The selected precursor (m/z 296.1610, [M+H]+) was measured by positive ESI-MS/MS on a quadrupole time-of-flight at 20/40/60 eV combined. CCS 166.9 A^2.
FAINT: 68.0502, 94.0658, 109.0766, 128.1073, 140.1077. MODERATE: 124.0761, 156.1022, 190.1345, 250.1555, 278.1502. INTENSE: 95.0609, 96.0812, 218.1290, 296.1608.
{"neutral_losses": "H2O (water) to 278.1502; CH2O2 (formic acid (or H2O + CO)) to 250.1555", "formula": "C14H21N3O4", "groups": "carboxylic acid; amide; methoxy; piperidine; pyrazole", "smiles": "COCC1(C(=O)O)CCCN(C(=O)Cn2cc(C)cn2)C1"}
